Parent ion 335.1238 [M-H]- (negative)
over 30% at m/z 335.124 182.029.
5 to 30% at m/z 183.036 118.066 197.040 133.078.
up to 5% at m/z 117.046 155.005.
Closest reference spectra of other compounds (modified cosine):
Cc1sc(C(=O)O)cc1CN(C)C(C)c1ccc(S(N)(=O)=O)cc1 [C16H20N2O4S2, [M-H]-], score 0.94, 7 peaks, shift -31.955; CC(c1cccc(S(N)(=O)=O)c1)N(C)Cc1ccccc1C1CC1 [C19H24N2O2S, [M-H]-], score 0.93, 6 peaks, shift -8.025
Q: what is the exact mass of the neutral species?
336.1308
Which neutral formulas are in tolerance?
C11H20F4N2O5 (+0.7 ppm), C17H21FN2O2S (+0.9 ppm), C19H19F3O2 (-7.8 ppm), C10H22F2N2O8 (-10.0 ppm); 64 CHNOPSFCl formulas within 10 ppm
Elemental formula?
C17H21FN2O2S
Fragment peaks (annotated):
182.029 C8H8NO2S-; 118.066 C8H8N-
What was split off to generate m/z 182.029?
C9H12FN
Canonical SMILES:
c1cc(F)cc(CN(C)C(C)c2ccc(S(N)(=O)=O)cc2)c1C
Instrument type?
Bruker timsTOF Pro 2
Collision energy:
20/40/60 eV combined
Collision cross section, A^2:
188.6
